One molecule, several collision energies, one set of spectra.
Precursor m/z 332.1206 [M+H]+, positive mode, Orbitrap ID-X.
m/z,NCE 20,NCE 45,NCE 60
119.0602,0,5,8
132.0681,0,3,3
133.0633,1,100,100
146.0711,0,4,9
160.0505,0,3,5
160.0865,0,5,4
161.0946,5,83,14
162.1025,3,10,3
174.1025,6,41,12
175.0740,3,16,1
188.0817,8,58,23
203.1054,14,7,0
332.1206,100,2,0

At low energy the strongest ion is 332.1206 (C17H16F2N3O2+), but at high energy 133.0633 (C7H7N3+) outgrows it.
Q: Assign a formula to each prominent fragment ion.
188.0817 C10H10N3O+, 175.0740 C9H9N3O+, 174.1025 C10H12N3+, 162.1025 C9H12N3+, 161.0946 C9H11N3+, 133.0633 C7H7N3+
Molecular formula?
C17H15F2N3O2
Report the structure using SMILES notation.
CCn1c(NC(=O)COc2ccc(F)cc2F)nc2ccccc21
Substance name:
2-(2,4-difluorophenoxy)-N-(1-ethyl-1H-benzimidazol-2-yl)acetamide
